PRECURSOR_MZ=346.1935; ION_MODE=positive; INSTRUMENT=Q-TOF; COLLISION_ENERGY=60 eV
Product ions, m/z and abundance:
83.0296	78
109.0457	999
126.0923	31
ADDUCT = [M+H]+
FORMULA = C19H24FN3O2
FRAGMENTS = 126.0923 C7H12NO+; 109.0457 C7H6F+
DIAGNOSTIC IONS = 109.0457 = fluorobenzyl
SMILES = CCc1noc(CC)c1CNC(=O)N(Cc1ccccc1F)C1CC1
